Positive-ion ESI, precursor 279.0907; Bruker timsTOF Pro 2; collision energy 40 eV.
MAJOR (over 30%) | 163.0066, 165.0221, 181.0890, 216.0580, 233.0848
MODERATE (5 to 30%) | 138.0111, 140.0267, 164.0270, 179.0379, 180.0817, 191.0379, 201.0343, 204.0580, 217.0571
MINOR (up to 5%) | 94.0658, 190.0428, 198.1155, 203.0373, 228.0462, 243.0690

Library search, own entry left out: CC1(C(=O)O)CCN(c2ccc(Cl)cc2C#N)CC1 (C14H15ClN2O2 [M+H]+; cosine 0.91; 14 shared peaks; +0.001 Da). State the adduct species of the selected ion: [M+H]+. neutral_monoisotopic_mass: 278.0822. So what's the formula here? C14H15ClN2O2. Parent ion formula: C14H16ClN2O2+. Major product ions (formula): 233.0848 C13H14ClN2+; 216.0580 C13H11ClN+; 201.0343 C12H8ClN+; 191.0379 C10H8ClN2+; 181.0890 C13H11N+; 165.0221 C8H6ClN2+; 163.0066 C8H4ClN2+; 140.0267 C7H7ClN+. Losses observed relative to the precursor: CH2O2 (formic acid (or H2O + CO)) to 233.0848. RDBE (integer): 8. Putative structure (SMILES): CC1(C(=O)O)CCN(c2c(Cl)cccc2C#N)CC1.
